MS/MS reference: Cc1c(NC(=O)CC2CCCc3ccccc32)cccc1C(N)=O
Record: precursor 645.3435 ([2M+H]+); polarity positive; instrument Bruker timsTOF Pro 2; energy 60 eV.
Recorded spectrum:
91.0550, 0.187 "C7H7+"
108.0837, 0.203
131.0878, 1.000
150.0923, 0.113 "C9H12NO+"
176.0713, 0.685 "C10H10NO2+"
306.1475, 0.557 "C20H20NO2+"
